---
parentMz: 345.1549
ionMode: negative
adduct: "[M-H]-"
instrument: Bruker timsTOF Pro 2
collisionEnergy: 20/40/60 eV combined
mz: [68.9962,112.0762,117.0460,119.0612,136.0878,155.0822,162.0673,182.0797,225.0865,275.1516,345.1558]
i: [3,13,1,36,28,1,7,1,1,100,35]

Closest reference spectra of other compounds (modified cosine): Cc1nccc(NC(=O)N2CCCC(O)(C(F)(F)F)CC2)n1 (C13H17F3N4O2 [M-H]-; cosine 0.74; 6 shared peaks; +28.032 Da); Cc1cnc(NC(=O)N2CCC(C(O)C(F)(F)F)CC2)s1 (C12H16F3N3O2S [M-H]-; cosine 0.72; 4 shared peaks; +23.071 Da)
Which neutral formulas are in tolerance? C10H19FN10O3 (-1.1 ppm), C10H27N4O7P (+1.3 ppm), C15H21F3N4O2 (+1.5 ppm), C18H18N8 (-9.4 ppm), C11H26N2O10 (+9.9 ppm); 59 CHNOPSFCl formulas within 10 ppm
Candidate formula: C15H21F3N4O2
Fragment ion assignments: 275.1516 C14H19N4O2-; 136.0878 C7H10N3-; 119.0612 C7H7N2-
Moieties: alcohol; urea; pyrazole; trifluoromethyl
Any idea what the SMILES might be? C(=O)(NC1CCCc2cn[nH]c21)N1CCCC(O)(C(F)(F)F)CC1
